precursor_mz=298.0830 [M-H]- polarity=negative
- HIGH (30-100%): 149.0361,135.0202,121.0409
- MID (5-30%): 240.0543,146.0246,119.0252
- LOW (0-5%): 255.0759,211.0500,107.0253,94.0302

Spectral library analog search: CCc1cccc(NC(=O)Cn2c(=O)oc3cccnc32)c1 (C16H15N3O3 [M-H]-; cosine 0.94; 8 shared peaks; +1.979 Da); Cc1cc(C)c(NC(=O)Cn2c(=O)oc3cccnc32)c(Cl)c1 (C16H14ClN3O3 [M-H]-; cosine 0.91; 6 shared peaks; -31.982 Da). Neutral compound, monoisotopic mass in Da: 299.0906. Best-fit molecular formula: C15H13N3O4. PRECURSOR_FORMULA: C15H12N3O4-. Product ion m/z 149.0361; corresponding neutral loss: C8H7NO2. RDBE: 11. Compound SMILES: COc1cccc(NC(=O)Cn2c(=O)oc3cccnc32)c1. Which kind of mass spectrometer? Bruker timsTOF Pro 2. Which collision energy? 40 eV. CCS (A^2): 172.1.
